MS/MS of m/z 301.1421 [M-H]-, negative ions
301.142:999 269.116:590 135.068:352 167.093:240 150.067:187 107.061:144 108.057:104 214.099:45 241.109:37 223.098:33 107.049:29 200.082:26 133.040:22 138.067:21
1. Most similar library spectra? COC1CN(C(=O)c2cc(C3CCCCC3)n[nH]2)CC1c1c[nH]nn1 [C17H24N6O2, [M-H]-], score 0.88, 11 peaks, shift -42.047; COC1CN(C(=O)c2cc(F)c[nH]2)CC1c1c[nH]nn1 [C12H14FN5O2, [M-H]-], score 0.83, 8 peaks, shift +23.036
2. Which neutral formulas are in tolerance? C16H21F3O2 (0.0 ppm), C14H18N6O2 (+0.8 ppm), C19H20F2O (+3.8 ppm), C7H23FN8S2 (+7.5 ppm); 30 CHNOPSFCl formulas within 10 ppm
3. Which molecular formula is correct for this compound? C14H18N6O2
4. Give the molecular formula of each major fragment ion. 269.116 C13H13N6O-; 167.093 C7H11N4O-; 150.067 C7H8N3O-; 135.068 C6H7N4-; 107.061 C6H7N2-
5. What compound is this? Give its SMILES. COC1CN(C(=O)c2cc(C3CC3)[nH]n2)CC1c1c[nH]nn1
6. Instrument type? Bruker timsTOF Pro 2
7. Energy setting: stepped 20/40/60 eV
8. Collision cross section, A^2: 175.5
